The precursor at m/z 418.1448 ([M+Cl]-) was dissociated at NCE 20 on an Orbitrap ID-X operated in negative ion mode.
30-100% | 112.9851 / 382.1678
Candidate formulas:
C20H22FN5O2 (-0.9 ppm), C13H27F5N3O2P (-1.8 ppm), C15H22F5N5O (+2.5 ppm), C11H25N7O8 (-2.8 ppm), C15H25N7O3S (+3.8 ppm); 32 CHNOPSFCl formulas within 5 ppm
Candidate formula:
C20H22FN5O2
Composition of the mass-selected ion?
C20H22ClFN5O2-
Determine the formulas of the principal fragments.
382.1678 C20H21FN5O2-
Ring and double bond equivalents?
12
Assigned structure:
CC(=O)Nc1cn[nH]c1C1CCCN(C(=O)Cc2c[nH]c3cc(F)ccc23)C1
